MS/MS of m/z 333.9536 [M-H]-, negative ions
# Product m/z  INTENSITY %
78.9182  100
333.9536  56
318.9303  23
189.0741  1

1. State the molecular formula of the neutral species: C14H10BrNO2S
2. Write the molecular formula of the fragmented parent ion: C14H9BrNO2S-
3. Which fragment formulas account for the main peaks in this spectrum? 318.9303 C13H6BrNO2S-; 78.9182 Br-
4. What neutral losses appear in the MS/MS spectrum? CH3 (a methyl radical) to 318.9303
5. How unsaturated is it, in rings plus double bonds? 10
6. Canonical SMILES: c1c(-c2nc3ccccc3s2)cc(OC)c(O)c1Br
7. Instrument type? Orbitrap ID-X
8. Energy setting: stepped or merged NCE 20/45/60
